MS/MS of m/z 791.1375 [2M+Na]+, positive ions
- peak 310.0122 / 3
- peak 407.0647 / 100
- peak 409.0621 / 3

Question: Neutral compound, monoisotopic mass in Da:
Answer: 384.0755
Question: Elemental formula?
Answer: C17H15F3N2O3S
Question: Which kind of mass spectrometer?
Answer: Bruker timsTOF Pro 2
Question: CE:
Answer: 40 eV
Question: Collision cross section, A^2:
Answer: 244.7
